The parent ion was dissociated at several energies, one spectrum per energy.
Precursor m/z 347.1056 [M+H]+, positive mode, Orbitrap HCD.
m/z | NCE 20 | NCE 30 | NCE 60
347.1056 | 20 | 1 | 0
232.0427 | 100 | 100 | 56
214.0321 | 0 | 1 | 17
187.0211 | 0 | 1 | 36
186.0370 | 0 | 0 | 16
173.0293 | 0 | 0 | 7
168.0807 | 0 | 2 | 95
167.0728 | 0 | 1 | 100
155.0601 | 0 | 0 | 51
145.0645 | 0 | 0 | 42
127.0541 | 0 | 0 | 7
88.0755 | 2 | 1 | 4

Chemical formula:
C17H18N2O4S
Candidate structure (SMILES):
CC(C(=O)N1CCOCC1)N1c2cccc3cccc(c23)S1(=O)=O
